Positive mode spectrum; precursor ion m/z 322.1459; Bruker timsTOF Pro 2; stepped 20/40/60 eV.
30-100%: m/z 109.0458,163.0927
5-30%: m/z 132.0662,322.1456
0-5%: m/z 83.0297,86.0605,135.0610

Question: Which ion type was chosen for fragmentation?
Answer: [M+H]+
Question: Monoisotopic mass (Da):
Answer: 321.1376
Question: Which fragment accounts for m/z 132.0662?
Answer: C5H10NO3+
Question: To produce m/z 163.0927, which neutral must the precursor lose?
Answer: C6H9NO4
Question: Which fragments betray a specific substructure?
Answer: 109.0458 = fluorobenzyl
Question: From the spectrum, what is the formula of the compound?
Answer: C17H20FNO4
Question: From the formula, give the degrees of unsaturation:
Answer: 8
Question: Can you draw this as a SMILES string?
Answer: O=C(O)C1CN(C(=O)C2(c3cccc(F)c3)CCCC2)CCO1
Question: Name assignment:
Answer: 4-[1-(3-fluorophenyl)cyclopentanecarbonyl]morpholine-2-carboxylic acid
